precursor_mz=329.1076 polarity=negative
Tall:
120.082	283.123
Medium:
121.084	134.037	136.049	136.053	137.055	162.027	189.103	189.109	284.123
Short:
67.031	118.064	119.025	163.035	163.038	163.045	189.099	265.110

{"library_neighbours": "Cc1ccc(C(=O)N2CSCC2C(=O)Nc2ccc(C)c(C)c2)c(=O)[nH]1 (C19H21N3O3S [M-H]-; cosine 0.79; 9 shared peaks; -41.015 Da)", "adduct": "[M-H]-", "neutral_mass": "330.1150", "candidate_formulas": "C16H18N4O2S (-0.5 ppm), C13H25ClFO4P (-4.3 ppm), C13H16F6N2O (-5.5 ppm); 63 CHNOPSFCl formulas within 10 ppm", "formula": "C16H18N4O2S", "smiles": "Cc1ccc(NC(=O)C2CSCN2C(=O)c2cc[nH]n2)cc1C", "instrument": "Bruker timsTOF Pro 2", "collision_energy": "20/40/60 eV combined", "ccs": "180.9"}
